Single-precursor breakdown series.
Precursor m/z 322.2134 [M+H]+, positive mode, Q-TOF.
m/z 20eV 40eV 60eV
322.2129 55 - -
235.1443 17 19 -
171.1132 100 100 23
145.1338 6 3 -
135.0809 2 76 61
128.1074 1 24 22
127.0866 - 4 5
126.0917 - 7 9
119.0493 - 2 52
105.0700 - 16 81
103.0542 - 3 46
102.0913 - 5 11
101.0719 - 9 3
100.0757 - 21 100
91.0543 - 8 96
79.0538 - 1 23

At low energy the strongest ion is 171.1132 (C8H15N2O2+), but at high energy 100.0757 (C5H10NO+) outgrows it.
1. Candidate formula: C17H27N3O3
2. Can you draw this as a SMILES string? COCc1ccc(CNC(=O)NCCCN2CCOCC2)cc1
